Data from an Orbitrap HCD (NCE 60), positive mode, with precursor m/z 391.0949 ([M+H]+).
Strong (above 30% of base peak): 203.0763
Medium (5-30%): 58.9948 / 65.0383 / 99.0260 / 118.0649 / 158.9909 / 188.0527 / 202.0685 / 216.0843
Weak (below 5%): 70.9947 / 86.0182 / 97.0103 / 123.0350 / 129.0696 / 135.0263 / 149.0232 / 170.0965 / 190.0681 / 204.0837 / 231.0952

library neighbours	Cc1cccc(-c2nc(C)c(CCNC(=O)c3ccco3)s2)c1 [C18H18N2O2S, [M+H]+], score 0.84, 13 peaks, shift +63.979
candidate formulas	C27H15FS (-0.6 ppm), C19H19FN2O2S2 (+1.1 ppm), C11H21ClFN4O6P (+1.3 ppm), C18H18N2O6S (-2.4 ppm), C14H19F5N2OS2 (+4.4 ppm); 96 CHNOPSFCl formulas within 5 ppm
formula	C19H19FN2O2S2
fragments	216.0843 C13H14NS+; 203.0763 C12H13NS+; 202.0685 C12H12NS+; 188.0527 C11H10NS+; 99.0260 C5H7S+
smiles	Cc1cccc(-c2nc(C)c(CCNS(=O)(=O)c3ccccc3F)s2)c1
